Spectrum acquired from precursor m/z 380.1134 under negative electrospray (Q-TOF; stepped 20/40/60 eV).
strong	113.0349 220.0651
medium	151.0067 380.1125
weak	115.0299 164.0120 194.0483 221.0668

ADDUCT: [M+HCOO]-
NEUTRAL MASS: 335.1149
PRECURSOR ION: C16H19ClN5O4-
FRAGMENTS: 220.0651 C11H11ClN3-, 151.0067 C7H4ClN2-, 113.0349 C4H5N2O2-
FORMULA: C15H18ClN5O2
RDBE: 9
GROUPS: amide, aniline nitrogen, nitrile, urea, benzene ring, piperazine, aryl chloride
SMILES: CNC(=O)NCC(=O)N1CCN(c2ccc(C#N)cc2Cl)CC1
NAME: 1-{2-[4-(2-chloro-4-cyanophenyl)piperazin-1-yl]-2-oxoethyl}-3-methylurea
